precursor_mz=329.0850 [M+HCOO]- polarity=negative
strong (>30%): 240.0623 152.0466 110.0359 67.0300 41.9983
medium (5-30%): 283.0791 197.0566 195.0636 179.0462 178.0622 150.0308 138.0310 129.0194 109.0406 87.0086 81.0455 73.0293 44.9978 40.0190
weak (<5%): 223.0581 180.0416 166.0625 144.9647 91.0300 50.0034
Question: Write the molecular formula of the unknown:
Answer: C9H12N6O5
Question: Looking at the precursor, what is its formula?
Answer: C10H13N6O7-
Question: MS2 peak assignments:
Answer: 283.0791 C9H11N6O5-, 240.0623 C9H10N3O5-, 152.0466 C6H6N3O2-, 110.0359 C4H4N3O-, 109.0406 C5H5N2O-, 87.0086 C3H3O3-, 67.0300 C3H3N2-, 41.9983 CNO-
Question: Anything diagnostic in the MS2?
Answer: 41.9983 = cyanate
Question: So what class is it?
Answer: Organic oxygen compounds > Organooxygen compounds > Carbohydrates and carbohydrate conjugates
Question: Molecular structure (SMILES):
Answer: [N-]=[N+]=NC1(CO)OC(n2ccc(N)nc2=O)C(O)C1O
Question: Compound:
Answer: 4'-Azidocytidine
Question: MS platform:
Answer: Orbitrap ID-X, MSn scans merged into one pseudo-MS2
Question: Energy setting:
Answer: merged NCE 15/20/40/60
